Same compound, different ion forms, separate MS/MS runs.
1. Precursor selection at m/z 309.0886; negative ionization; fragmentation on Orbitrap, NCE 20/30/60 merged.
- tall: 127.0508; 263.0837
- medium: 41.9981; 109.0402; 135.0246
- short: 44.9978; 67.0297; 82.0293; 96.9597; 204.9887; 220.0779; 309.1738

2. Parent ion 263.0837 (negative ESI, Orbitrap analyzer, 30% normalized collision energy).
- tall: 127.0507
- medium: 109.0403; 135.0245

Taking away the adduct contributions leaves 264.0904 from 309.0886 as [M+HCOO]-; 264.0910 from 263.0837 as [M-H]-.
Formula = C13H13FN2O3
Fragments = from the [M+HCOO]- precursor, 263.0837 C13H12FN2O3-, 135.0246 C8H4FO-, 127.0508 C5H7N2O2-, 109.0402 C5H5N2O-, 41.9981 CNO-
Smiles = O=C1CCC(NC(=O)Cc2ccc(F)cc2)C(=O)N1
